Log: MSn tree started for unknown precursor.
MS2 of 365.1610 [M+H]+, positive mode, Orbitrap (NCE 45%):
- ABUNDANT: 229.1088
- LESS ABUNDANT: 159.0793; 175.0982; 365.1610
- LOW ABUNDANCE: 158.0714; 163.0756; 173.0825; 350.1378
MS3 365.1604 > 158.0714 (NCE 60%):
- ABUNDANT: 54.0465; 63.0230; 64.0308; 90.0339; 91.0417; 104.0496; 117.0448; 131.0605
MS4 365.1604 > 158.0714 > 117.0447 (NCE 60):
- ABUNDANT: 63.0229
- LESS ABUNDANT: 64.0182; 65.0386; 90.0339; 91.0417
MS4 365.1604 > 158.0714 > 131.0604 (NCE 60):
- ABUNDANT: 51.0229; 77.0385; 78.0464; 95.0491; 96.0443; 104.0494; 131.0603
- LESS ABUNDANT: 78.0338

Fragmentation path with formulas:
C20H21N4O3+ -(C11H13NO3)-> C9H8N3+ -(C2H3N)-> C7H5N2+
C20H21N4O3+ -(C11H13NO3)-> C9H8N3+ -(CHN)-> C8H7N2+
What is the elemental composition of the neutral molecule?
C20H20N4O3
Report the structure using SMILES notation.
COc1ccc2c(c1)CC(C(=O)NCc1ccnc(-n3ccnc3)c1)CO2
